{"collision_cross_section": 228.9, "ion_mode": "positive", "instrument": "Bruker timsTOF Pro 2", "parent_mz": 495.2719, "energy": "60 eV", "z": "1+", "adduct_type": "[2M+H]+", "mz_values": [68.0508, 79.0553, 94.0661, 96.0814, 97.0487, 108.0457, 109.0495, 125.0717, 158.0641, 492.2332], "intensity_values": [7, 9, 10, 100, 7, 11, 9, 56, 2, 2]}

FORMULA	C13H17N3O2
PRECURSOR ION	C26H35N6O4+
SMILES	c1ncc(O)cc1CNC(=O)C12CCC1CNC2
